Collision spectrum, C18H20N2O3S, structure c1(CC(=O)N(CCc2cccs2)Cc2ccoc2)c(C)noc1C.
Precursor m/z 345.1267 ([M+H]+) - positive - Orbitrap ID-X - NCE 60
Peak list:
81.0335 100 C5H5O+
111.0265 44 C6H7S+
53.0386 10 C4H5+
110.0603 8 C6H8NO+
68.0495 5 C4H6N+
67.0542 4
95.0493 3 C6H7O+
